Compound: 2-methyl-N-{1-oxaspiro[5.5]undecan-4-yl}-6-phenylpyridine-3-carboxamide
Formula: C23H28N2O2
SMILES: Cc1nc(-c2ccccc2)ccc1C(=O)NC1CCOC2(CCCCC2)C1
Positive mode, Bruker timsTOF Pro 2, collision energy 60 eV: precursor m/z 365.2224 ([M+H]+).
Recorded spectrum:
115.055 40
141.071 210
153.058 20
167.074 181
168.081 999
170.097 54
196.077 595
198.092 24
213.103 120
Collision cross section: 203.9
